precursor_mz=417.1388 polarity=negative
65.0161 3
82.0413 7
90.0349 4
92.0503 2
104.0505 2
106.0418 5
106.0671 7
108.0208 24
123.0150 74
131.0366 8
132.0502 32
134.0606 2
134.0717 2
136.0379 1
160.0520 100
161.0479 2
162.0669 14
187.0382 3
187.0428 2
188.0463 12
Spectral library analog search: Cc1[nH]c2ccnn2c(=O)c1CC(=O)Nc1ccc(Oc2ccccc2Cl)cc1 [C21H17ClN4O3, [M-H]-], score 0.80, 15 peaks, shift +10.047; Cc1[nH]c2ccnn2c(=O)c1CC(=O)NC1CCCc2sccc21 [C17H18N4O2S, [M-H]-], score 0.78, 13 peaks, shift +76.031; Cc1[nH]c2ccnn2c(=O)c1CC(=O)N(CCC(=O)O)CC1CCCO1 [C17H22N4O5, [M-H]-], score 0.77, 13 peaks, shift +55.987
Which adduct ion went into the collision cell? [M-H]-
Which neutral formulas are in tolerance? C23H22N4O2S (-0.6 ppm), C20H23ClF4N2O (+6.2 ppm), C15H18F4N8O2 (-6.7 ppm); 188 CHNOPSFCl formulas within 10 ppm
Candidate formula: C23H22N4O2S
Interpreted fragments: 188.0463 C9H6N3O2-, 162.0669 C8H8N3O-, 160.0520 C8H6N3O-, 123.0150 C6H5NS-, 106.0671 C7H8N-, 106.0418 C5H4N3-, 90.0349 C6H4N-
How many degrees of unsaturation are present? 15
Please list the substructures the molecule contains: amide, benzene ring, pyrazole, pyrimidine
Compound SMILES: Cc1ccc(Sc2ccc(NC(=O)Cc3c(C)[nH]c4ccnn4c3=O)cc2)c(C)c1
Instrument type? Bruker timsTOF Pro 2
Energy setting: 60 eV
CCS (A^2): 212.8
